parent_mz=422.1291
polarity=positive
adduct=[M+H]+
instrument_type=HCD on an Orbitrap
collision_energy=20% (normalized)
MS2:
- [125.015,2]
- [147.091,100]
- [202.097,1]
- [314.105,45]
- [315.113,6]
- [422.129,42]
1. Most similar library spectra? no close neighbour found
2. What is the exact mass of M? 421.1227
3. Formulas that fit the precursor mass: C11H28N5O6PS2 (-0.1 ppm), C20H24ClN3O3S (-2.1 ppm), C21H19N5O3S (+2.3 ppm), C18H18ClF2N7O (-2.7 ppm); 98 CHNOPSFCl formulas within 5 ppm
4. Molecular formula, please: C20H24ClN3O3S
5. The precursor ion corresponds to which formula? C20H25ClN3O3S+
6. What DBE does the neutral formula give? 10
7. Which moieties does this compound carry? aniline nitrogen; sulfonamide; urea; benzene ring; aryl chloride
8. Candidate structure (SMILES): CCCS(=O)(=O)N1CCCc2cc(NC(=O)NCc3ccc(Cl)cc3)ccc21
